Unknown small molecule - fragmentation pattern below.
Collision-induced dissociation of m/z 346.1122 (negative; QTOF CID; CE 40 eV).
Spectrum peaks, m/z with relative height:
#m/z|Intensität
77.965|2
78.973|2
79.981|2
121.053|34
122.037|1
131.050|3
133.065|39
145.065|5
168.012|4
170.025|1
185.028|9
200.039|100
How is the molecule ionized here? [M-H]-. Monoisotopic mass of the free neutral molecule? 347.1191. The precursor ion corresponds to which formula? C18H20NO4S-. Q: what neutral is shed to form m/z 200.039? C10H10O. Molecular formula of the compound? C18H21NO4S. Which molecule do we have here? N-[(3,4-dihydro-2H-1-benzopyran-4-yl)methyl]-2-methoxy-5-methylbenzene-1-sulfonamide. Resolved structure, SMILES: N(CC1CCOc2ccccc21)S(=O)(=O)c1cc(C)ccc1OC.
